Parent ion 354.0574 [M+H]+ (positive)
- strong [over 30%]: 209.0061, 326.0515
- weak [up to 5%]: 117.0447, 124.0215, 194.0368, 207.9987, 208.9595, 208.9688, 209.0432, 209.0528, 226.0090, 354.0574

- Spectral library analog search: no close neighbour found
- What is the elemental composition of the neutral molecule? C17H12ClN5S
- Assign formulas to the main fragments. 209.0061 C10H8ClNS+
- Which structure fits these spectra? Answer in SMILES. c1cc(Cl)cc2c(C)cc(Sc3nnnn3-c3ccccc3)nc12
- Instrument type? Orbitrap ID-X
- CE: 15% (normalized)
